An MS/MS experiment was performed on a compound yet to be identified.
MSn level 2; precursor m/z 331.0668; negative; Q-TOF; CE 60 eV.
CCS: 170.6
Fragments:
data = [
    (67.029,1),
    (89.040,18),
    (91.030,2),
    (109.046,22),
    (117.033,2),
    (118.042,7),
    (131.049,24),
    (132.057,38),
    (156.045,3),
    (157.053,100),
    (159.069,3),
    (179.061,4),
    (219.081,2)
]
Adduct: [M-H]-
Formula: C15H13FN4O2S
Smiles: Cc1ccc(F)c(S(=O)(=O)Nc2cccnc2-n2cccn2)c1
